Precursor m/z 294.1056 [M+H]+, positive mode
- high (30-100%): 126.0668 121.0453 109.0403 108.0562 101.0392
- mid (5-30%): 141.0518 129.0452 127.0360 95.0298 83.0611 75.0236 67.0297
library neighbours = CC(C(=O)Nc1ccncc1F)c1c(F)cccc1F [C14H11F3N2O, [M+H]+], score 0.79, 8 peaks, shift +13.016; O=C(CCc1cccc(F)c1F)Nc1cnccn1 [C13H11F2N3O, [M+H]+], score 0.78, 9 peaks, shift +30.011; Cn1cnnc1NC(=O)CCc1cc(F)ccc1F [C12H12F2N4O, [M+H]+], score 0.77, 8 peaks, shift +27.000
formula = C14H13F2N3O2
precursor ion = C14H14F2N3O2+
fragments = 141.0518 C8H7F2+, 127.0360 C7H5F2+, 126.0668 C5H8N3O+, 121.0453 C8H6F+, 83.0611 C4H7N2+
smiles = Cc1cc(NC(=O)CCc2cc(F)ccc2F)nc(=O)[nH]1
instrument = Bruker timsTOF Pro 2
collision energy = 60 eV
ccs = 164.9
